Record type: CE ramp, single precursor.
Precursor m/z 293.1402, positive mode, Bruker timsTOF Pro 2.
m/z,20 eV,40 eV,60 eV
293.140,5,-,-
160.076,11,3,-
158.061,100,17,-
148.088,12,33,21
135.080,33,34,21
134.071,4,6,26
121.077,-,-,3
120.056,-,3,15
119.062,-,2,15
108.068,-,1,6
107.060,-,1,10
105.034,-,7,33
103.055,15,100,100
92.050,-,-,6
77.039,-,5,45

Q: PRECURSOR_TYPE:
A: [M+H]+
Q: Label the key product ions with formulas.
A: 160.076 C10H10NO+, 158.061 C10H8NO+, 148.088 C8H10N3+, 134.071 C7H8N3+, 120.056 C6H6N3+, 119.062 C7H7N2+, 107.060 C6H7N2+, 77.039 C6H5+
Q: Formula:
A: C17H16N4O
Q: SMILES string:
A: c1ccc(-c2cnc(CN3CCc4cncnc4C3)o2)cc1
